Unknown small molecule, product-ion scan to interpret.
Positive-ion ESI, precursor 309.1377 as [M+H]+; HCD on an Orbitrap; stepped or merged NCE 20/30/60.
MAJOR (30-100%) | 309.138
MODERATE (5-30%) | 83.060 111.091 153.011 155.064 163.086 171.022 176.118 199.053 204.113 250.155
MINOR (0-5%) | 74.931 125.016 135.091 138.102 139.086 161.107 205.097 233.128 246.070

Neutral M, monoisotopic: 308.1307
Exercise: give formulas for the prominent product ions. 199.053 C8H11N2O2S+; 176.118 C10H14N3+; 111.091 C6H11N2+
Suggest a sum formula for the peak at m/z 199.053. C8H11N2O2S+
What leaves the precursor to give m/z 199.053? C6H10N2
Which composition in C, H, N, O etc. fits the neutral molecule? C14H20N4O2S
In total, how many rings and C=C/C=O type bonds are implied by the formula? 7
What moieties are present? ester, pyrazole
What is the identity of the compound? ethyl 4-(1-ethyl-3-methyl-1H-pyrazol-4-yl)-6-methyl-2-thioxo-1,2,3,4-tetrahydro-5-pyrimidinecarboxylate
Putative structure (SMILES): CCOC(=O)C1=C(C)NC(=S)NC1c1cn(CC)nc1C
